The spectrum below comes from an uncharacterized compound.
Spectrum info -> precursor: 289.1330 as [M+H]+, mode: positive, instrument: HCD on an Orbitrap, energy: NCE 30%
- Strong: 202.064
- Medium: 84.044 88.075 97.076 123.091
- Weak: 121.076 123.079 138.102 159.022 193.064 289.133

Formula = C11H20N4O3S
Groups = sulfonamide, morpholine, pyrazole
Smiles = Cc1nn(C)cc1C(C)NS(=O)(=O)N1CCOCC1
